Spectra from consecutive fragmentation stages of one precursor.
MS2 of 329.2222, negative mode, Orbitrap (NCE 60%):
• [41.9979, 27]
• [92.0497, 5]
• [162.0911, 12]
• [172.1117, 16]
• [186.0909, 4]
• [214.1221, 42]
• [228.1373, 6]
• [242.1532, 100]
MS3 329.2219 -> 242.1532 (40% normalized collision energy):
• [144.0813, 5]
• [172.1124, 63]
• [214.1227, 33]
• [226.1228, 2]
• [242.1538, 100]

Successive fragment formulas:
C20H29N2O2- -(C4H9NO)-> C16H20NO-
So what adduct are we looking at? [M-H]-
Anyone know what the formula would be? C20H30N2O2
Putative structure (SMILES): CC(C)NC(=O)C1(c2ccc(NC(=O)C(C)C)cc2)CCCCC1
